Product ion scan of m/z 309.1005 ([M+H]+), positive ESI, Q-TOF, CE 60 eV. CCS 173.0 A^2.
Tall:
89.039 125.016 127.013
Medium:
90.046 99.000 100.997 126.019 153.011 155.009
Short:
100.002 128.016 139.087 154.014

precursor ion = C15H18ClN2O3+
fragments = 153.011 C8H6ClO+, 125.016 C7H6Cl+, 89.039 C7H5+
formula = C15H17ClN2O3
rdbe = 8
smiles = C1CCC(=O)N(CCNC(=O)c2ccc(Cl)c(C)c2)C1=O
name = 4-chloro-N-[2-(2,6-dioxopiperidin-1-yl)ethyl]-3-methylbenzamide
